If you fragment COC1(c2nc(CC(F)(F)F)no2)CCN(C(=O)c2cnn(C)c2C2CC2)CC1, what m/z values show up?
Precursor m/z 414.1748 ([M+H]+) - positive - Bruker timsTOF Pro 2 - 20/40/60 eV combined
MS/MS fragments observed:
MAJOR: [149.0719, 121.0765 [C7H9N2+]]
MODERATE: [414.1754 [C18H23F3N5O3+], 94.0656 [C6H8N+]]
MINOR: [80.0500 [C5H6N+], 105.0453 [C6H5N2+], 93.0523, 106.0526]
